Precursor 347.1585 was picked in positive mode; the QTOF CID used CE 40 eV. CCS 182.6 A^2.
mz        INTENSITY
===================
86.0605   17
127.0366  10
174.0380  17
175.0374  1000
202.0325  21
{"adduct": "[M+H]+", "candidate_formulas": "C16H21F3N2O3 (+2.3 ppm), C10H26N4O7S (-2.9 ppm), C14H26N4O2S2 (+4.3 ppm), C9H24F2N8S2 (-6.1 ppm); 66 CHNOPSFCl formulas within 10 ppm", "formula": "C16H21F3N2O3", "name": "2-acetamido-N-{[4-(propan-2-yloxy)-2-(trifluoromethyl)phenyl]methyl}propanamide", "smiles": "c1(CNC(=O)C(C)NC(C)=O)ccc(OC(C)C)cc1C(F)(F)F"}
